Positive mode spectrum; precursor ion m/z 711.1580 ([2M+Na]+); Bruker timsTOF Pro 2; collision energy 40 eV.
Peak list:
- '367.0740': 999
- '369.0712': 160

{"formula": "C17H14ClFN4O"}
